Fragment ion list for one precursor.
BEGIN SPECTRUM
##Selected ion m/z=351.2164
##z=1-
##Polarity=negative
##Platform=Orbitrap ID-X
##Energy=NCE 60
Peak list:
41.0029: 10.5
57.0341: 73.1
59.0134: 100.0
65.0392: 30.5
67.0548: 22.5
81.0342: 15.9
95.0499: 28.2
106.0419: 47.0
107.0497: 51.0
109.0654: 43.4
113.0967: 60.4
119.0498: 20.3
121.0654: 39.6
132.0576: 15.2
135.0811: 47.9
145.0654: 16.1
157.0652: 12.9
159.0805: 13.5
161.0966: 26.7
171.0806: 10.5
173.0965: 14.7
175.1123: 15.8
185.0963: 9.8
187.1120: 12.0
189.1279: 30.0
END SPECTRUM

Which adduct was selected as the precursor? [M-H]-
What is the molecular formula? C20H32O5
SMILES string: C(=CCCCC(=O)O)CC1C(=O)CC(O)C1C=CC(O)CCCCC
Exam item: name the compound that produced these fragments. Prostaglandin E2
Occurrence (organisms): Larix sibirica, Populus candicans, Populus balsamifera and others
